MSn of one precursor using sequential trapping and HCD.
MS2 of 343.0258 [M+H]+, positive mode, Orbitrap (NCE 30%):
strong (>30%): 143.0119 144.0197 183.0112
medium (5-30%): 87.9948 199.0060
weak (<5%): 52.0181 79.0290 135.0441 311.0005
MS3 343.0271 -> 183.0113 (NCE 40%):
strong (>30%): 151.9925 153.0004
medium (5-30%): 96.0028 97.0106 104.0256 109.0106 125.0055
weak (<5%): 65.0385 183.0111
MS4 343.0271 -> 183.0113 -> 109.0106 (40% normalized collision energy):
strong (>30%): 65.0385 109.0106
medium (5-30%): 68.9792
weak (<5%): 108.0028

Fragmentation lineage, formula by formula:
C12H12ClN4O4S+ -(C4H5ClN4O)-> C8H7O3S+
MolecularFormula:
C12H11ClN4O4S
Can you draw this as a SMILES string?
COC(=O)c1ccccc1S(=O)(=O)NNc1ccc(Cl)nn1
